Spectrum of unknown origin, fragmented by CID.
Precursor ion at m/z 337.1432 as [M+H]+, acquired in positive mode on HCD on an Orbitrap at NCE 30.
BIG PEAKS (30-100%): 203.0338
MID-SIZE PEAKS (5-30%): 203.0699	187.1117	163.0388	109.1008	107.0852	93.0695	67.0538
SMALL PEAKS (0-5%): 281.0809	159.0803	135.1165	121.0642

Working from [M+H]+: M = 337.1432 - 1.0073 = 336.1359 Da.
Tolerance 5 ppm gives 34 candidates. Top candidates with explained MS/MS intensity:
C19H22F2OS -0.1 ppm, 100%
C21H20O4 -0.7 ppm, 100%
C18H21FO5 -4.1 ppm, 99%
Coverage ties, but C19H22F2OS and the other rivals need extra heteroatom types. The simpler C21H20O4 is right (-0.7 ppm; RDBE 12).
The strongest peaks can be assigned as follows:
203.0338 C11H7O4+, loss of C10H14
109.1008 C8H13+, loss of C13H8O4
107.0852 C8H11+, loss of C13H10O4
93.0695 C7H9+, loss of C14H12O4
67.0538 C5H7+, loss of C16H14O4
Here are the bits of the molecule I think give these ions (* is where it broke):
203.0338 *Oc1c2ccoc2cc2oc(=O)ccc12
93.0695 *C=CCC(C)=CC*
67.0538 *C=CC(=C)C
Thus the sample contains Anhydronotoptol (C21H20O4), drawn as C=C(C)C=CCC(C)=CCOc1c2ccoc2cc2oc(=O)ccc12.
Natural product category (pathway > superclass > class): Shikimates and Phenylpropanoids; Coumarins
What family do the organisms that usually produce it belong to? Apiaceae
